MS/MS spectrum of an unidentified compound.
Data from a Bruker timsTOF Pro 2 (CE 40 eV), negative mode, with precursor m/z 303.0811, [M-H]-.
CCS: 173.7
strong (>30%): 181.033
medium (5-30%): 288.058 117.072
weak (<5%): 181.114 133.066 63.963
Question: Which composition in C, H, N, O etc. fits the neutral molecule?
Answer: C15H16N2O3S
Question: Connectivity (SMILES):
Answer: COc1ccc(NS(=O)(=O)c2ccc3c(c2)CCC3)cn1
